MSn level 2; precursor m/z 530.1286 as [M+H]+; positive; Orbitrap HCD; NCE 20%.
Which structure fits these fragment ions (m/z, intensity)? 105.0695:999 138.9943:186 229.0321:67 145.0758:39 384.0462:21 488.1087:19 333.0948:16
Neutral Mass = 529.1227
Formula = C29H24ClN3O3S
Fragments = 229.0321 C13H9O2S+; 138.9943 C7H4ClO+; 105.0695 C8H9+
Groups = amide, nitrile, sulfonamide, benzene ring, aryl chloride
Smiles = Cc1ccc(CN(Cc2ccc(-c3ccccc3S(=O)(=O)NC#N)cc2)C(=O)c2ccccc2Cl)cc1
